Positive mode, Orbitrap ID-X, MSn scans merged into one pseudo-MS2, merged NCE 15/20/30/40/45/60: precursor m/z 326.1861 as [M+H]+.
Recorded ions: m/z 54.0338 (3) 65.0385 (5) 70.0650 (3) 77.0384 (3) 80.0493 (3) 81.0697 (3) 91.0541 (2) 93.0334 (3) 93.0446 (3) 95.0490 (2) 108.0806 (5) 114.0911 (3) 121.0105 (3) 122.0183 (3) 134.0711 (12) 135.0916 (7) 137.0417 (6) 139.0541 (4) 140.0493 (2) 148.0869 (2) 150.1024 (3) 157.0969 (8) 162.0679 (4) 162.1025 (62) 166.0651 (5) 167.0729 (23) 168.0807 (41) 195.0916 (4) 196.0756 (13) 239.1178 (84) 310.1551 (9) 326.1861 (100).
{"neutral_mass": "325.1790", "formula": "C19H23N3O2", "fragments": "310.1551 C18H20N3O2+; 162.1025 C9H12N3+; 162.0679 C10H10O2+; 135.0916 C8H11N2+; 134.0711 C7H8N3+", "diagnostic_ions": "91.0541 = benzyl/tropylium, 77.0384 = phenyl", "groups": "methoxy, benzene ring, pyrimidine", "smiles": "COc1cc2c(cc1OC)CN(c1ncnc3c1CCCC3)CC2"}
